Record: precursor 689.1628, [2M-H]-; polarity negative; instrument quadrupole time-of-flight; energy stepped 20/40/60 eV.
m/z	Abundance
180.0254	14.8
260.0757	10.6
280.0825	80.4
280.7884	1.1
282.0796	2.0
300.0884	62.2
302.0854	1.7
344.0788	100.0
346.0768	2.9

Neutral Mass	345.0846
Formula	C15H17F2NO4S
Name	1-(2,3-dihydro-1H-indene-5-sulfonyl)-4,4-difluoropiperidine-3-carboxylic acid
Smiles	C1CCc2cc(S(=O)(=O)N3CCC(F)(F)C(C(=O)O)C3)ccc21
